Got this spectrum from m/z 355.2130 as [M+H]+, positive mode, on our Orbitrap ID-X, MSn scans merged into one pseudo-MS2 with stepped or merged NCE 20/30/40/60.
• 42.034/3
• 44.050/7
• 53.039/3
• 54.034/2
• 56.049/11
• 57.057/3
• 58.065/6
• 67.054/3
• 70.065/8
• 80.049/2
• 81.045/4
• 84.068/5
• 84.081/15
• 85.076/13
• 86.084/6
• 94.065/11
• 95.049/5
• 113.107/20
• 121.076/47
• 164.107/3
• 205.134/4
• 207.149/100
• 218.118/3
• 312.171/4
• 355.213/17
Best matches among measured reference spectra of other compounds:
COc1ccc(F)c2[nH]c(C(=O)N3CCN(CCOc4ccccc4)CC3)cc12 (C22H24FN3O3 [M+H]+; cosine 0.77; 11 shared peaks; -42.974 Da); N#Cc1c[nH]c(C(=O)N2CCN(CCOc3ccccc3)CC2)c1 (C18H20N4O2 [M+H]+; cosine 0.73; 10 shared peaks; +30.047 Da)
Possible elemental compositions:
C20H26N4O2 (+0.4 ppm), C10H24F2N10O2 (+1.5 ppm), C15H29F3N4S (-2.2 ppm), C19H30O6 (+4.2 ppm), C13H23FN10O (+4.8 ppm); 21 CHNOPSFCl formulas within 5 ppm
Give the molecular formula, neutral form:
C20H26N4O2
Write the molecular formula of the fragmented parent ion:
C20H27N4O2+
Exercise: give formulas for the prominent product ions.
207.149 C12H19N2O+, 121.076 C7H9N2+, 113.107 C6H13N2+, 94.065 C6H8N+, 85.076 C4H9N2+, 84.081 C5H10N+, 70.065 C4H8N+, 56.049 C3H6N+
Suggested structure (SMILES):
O=C(C1CCc2[nH]ncc2C1)N1CCN(CCOc2ccccc2)CC1
